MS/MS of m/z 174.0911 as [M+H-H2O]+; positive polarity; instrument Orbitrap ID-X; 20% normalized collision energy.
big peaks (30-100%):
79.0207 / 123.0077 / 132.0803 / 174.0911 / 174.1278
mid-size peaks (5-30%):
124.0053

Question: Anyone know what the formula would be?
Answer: C11H13NO2
Question: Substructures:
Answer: carboxylic acid; aniline nitrogen; benzene ring
Question: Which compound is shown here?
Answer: 2-(1-methyl-2,3-dihydro-1H-indol-3-yl)acetic acid
Question: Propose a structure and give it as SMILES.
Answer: CN1CC(CC(=O)O)c2ccccc21
